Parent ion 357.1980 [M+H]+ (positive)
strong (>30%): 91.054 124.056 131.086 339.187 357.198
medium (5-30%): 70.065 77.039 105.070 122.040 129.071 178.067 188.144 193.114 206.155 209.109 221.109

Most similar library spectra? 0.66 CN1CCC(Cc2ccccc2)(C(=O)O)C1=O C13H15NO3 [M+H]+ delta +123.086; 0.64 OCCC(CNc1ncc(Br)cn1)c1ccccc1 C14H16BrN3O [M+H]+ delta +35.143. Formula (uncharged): C21H25FN2O2. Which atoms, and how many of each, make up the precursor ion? C21H26FN2O2+. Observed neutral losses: H2O (water) to 339.187. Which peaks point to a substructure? 91.054 = benzyl/tropylium, 77.039 = phenyl, 70.065 = pyrrolinium (proline/pyrrolidine immonium). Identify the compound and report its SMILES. CN(CC(O)CCc1ccccc1)C1CCN(c2ccccc2F)C1=O. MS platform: Bruker timsTOF Pro 2. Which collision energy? stepped 20/40/60 eV. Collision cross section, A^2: 185.8.
